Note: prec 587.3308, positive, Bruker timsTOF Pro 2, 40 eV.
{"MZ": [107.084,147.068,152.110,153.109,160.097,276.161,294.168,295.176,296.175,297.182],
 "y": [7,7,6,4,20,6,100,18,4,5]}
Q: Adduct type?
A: [2M+H]+
Q: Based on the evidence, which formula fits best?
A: C16H23NO4
Q: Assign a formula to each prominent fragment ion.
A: 294.168 C16H24NO4+, 160.097 C7H14NO3+, 147.068 C9H9NO+
Q: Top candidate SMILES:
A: O=C(O)CC1(NC(=O)C2CC3C=CC2CC3)CCOCC1
